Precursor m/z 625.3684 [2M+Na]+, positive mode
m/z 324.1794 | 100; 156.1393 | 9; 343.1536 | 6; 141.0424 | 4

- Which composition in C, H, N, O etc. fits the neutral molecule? C16H23N5O
- Key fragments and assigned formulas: 324.1794 C16H23N5NaO+, 156.1393 C9H18NO+
- Structure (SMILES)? n1nnc(CN(CCO)C2CCCCC2)n1-c1ccccc1
- Name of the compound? 2-{cyclohexyl[(1-phenyl-1H-1,2,3,4-tetrazol-5-yl)methyl]amino}ethan-1-ol
- Instrument: Bruker timsTOF Pro 2
- Energy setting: 40 eV
- CCS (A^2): 249.4
